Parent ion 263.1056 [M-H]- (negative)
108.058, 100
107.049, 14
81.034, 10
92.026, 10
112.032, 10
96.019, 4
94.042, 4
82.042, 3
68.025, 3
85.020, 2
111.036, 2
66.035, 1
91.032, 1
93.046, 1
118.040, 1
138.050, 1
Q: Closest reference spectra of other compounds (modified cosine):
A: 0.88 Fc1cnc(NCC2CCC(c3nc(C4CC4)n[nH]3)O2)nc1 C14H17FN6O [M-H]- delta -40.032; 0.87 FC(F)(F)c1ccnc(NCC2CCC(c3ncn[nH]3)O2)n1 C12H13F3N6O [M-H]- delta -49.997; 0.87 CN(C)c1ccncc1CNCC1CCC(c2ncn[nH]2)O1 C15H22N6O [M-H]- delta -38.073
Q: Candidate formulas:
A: C12H21ClO4 (+0.2 ppm), C11H13FN6O (-2.3 ppm), C13H17ClN4 (-4.9 ppm); 18 CHNOPSFCl formulas within 10 ppm
Q: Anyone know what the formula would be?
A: C11H13FN6O
Q: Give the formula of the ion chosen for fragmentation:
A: C11H12FN6O-
Q: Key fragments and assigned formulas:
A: 112.032 C4H3FN3-; 96.019 C3H2N3O-; 81.034 C5H5O-
Q: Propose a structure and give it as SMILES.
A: Fc1cnc(NCC2CCC(c3ncn[nH]3)O2)nc1
Q: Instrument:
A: Bruker timsTOF Pro 2
Q: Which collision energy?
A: 60 eV
Q: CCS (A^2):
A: 159.8
